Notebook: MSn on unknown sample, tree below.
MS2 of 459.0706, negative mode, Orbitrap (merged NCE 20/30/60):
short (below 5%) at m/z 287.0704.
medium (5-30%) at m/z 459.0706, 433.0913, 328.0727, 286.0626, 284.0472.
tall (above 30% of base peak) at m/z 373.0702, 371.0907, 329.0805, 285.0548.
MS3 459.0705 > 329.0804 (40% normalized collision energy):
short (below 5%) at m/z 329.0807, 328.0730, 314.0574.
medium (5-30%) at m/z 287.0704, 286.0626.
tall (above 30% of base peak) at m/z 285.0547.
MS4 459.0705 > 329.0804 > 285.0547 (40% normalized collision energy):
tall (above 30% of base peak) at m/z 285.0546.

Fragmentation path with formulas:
C25H15O9- -(C4H2O5)-> C21H13O4- -(C2H4O)-> C19H9O3-
Ionized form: [M-H]-. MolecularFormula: C25H16O9. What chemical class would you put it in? Organoheterocyclic compounds > Benzopyrans > 1-benzopyrans. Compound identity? 5-Carboxyfluorescein diacetate. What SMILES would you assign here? CC(=O)Oc1ccc2c(c1)Oc1cc(OC(C)=O)ccc1C21OC(=O)c2cc(C(=O)O)ccc21.
